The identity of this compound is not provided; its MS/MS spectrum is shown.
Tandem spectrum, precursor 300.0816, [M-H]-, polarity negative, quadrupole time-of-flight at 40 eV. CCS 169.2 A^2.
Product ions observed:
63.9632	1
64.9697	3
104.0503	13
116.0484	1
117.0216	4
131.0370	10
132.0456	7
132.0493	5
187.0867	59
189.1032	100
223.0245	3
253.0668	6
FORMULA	C12H16FN3O3S
SMILES	CNS(=O)(=O)c1cc(C(=O)N2CCNCC2)ccc1F
